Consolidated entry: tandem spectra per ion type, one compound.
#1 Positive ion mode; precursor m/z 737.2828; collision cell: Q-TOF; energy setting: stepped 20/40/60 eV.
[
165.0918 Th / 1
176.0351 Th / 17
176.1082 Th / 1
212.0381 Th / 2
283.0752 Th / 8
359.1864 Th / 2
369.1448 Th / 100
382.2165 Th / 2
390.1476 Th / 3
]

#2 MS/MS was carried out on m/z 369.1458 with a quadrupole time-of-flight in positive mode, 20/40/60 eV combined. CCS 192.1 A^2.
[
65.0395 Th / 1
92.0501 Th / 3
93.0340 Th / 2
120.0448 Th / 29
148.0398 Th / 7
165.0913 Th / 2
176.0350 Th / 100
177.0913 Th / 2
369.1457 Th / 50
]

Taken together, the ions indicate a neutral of 368.1378 from 737.2828 as [2M+H]+, 368.1385 from 369.1458 as [M+H]+.
Question: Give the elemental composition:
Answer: C20H20N2O5
Question: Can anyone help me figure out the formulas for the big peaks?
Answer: from the [M+H]+ precursor, 176.0350 C9H6NO3+, 148.0398 C8H6NO2+, 120.0448 C7H6NO+, 92.0501 C6H6N+
Question: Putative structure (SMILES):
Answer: COc1cc2c(cc1OC)CN(C(=O)c1cccc3c1oc(=O)n3C)CC2
Question: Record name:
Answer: 7-(6,7-dimethoxy-1,2,3,4-tetrahydroisoquinoline-2-carbonyl)-3-methyl-2,3-dihydro-1,3-benzoxazol-2-one
